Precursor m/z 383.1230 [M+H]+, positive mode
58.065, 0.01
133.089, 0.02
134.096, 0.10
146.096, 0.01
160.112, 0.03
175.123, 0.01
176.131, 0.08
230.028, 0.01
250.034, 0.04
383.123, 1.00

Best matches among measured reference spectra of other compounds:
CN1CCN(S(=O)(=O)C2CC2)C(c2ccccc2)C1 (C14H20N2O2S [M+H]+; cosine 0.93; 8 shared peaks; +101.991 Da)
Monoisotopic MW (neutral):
382.1163
Formula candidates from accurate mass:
C12H21F2N6O2PS (+1.3 ppm), C18H20F2N2O3S (-1.4 ppm), C13H18N8O4S (-3.8 ppm); 72 CHNOPSFCl formulas within 5 ppm
What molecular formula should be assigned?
C18H20F2N2O3S
What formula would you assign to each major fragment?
250.034 C9H10F2NO3S+, 176.131 C11H16N2+, 160.112 C11H14N+, 134.096 C9H12N+
Please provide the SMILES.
c1(S(=O)(=O)N2CCN(C)CC2c2ccccc2)ccccc1OC(F)F
Instrument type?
Orbitrap ID-X
Collision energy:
NCE 20%
